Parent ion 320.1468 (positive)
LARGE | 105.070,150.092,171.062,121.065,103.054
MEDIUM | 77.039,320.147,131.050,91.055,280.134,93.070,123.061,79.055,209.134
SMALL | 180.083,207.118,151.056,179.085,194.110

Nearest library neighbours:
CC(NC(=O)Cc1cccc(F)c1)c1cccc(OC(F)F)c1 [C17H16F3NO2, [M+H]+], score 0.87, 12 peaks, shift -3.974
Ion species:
[M+H]+
Formulas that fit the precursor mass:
C18H19F2NO2 (+3.6 ppm), C12H21F4NO4 (-3.6 ppm), C14H26NO3PS (+7.6 ppm), C17H21NO5 (-7.7 ppm), C8H23FN5O5P (-8.0 ppm); 37 CHNOPSFCl formulas within 10 ppm
What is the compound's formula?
C18H19F2NO2
The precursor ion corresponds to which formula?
C18H20F2NO2+
What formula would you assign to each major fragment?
280.134 C18H18NO2+, 171.062 C9H9F2O+, 121.065 C8H9O+, 105.070 C8H9+, 103.054 C8H7+, 93.070 C7H9+, 91.055 C7H7+, 77.039 C6H5+
Report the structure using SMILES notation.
Cc1ccccc1CC(=O)NC(C)c1cccc(OC(F)F)c1
Instrument:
Bruker timsTOF Pro 2
CE:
stepped 20/40/60 eV
CCS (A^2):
171.4
